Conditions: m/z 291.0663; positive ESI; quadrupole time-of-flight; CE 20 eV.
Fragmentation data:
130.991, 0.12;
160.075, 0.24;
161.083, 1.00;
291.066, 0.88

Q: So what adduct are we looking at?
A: [M+H]+
Q: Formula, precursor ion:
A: C11H11N6O2S+
Q: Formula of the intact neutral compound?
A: C11H10N6O2S
Q: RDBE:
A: 10
Q: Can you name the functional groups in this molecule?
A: sulfonamide, benzene ring, imidazole
Q: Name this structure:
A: N-(1-phenyl-1H-1,2,4-triazol-3-yl)-1H-imidazole-4-sulfonamide
Q: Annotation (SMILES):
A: O=S(=O)(Nc1ncn(-c2ccccc2)n1)c1c[nH]cn1
